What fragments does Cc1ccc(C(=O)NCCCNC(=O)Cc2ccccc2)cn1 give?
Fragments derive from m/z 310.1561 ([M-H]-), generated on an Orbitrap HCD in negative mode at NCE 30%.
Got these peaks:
+++ >30%: 192.113 [C10H14N3O-]. ++ 5-30%: 41.998 [CNO-]	91.055 [C7H7-]. + <5%: 92.050 [C6H6N-]	99.056 [C4H7N2O-]	117.034 [C8H5O-]	218.092 [C11H12N3O2-]	310.154 [C18H20N3O2-].
